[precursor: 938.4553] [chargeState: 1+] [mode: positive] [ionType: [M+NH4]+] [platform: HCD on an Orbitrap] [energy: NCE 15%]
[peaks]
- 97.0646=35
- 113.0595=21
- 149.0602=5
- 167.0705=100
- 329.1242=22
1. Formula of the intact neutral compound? C50H64O16
2. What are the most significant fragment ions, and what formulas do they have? 167.0705 C9H11O3+; 149.0602 C9H9O2+; 113.0595 C6H9O2+; 97.0646 C6H9O+
3. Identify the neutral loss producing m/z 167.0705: C41H57NO13
